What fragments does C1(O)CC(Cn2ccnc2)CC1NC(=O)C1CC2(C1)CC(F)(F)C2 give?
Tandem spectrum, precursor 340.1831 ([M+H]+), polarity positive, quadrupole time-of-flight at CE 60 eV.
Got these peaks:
69.0451 45% / 77.0387 41% / 79.0544 40% / 80.0496 12% / 81.0574 17% / 83.0294 8% / 91.0545 66% / 95.0294 25% / 96.0812 74% / 97.0649 11% / 109.0452 100% / 111.0609 46%
